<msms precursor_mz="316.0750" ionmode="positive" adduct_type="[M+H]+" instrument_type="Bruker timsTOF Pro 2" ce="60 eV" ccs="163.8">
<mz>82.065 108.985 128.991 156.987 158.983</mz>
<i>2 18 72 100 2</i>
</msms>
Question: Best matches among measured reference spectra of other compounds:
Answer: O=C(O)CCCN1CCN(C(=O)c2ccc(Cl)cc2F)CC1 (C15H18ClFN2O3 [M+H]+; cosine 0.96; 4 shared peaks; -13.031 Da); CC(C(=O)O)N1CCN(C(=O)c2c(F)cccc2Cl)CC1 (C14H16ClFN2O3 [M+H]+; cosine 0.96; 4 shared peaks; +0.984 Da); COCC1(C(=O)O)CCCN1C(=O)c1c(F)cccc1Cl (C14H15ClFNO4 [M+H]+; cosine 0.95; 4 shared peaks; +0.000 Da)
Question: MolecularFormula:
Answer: C14H15ClFNO4
Question: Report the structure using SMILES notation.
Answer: COCC1(C(=O)O)CCCN1C(=O)c1ccc(Cl)cc1F
